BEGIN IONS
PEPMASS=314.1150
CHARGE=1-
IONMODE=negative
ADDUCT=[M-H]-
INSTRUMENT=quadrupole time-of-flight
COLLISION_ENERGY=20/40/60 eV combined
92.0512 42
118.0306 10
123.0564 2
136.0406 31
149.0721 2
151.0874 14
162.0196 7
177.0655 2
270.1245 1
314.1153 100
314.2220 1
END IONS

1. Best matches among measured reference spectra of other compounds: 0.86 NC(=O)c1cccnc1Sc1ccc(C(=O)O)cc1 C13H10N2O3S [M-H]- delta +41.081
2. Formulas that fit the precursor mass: C8H19ClFN7O3 (+0.3 ppm), C16H17N3O4 (+1.2 ppm), C12H21F3NO3P (+3.7 ppm), C10H22ClN3O6 (+8.1 ppm), C16H18ClN5 (-8.9 ppm); 43 CHNOPSFCl formulas within 10 ppm
3. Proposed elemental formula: C16H17N3O4
4. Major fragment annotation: 162.0196 C8H4NO3-; 151.0874 C8H11N2O-; 136.0406 C7H6NO2-; 118.0306 C7H4NO-; 92.0512 C6H6N-
5. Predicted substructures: carboxylic acid, amide, benzene ring
6. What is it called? 4-(5,6-diethyl-3-oxo-2,3-dihydropyridazine-4-amido)benzoic acid
7. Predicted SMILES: CCc1n[nH]c(=O)c(C(=O)Nc2ccc(C(=O)O)cc2)c1CC
